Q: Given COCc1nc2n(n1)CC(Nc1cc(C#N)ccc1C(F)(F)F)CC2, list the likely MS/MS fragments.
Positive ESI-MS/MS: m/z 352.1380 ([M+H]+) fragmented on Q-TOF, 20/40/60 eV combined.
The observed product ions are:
- 320.1123;1.00 [C15H13F3N5+]
- 352.1384;0.37 [C16H17F3N5O+]
- 300.1059;0.26 [C15H12F2N5+]
- 179.0422;0.10
- 205.0580;0.09
- 122.0715;0.09 [C6H8N3+]
- 95.0604;0.08
- 152.0313;0.07
- 110.0715;0.07 [C5H8N3+]
- 123.0789;0.06
- 260.0941;0.06
- 280.0996;0.05 [C15H11FN5+]
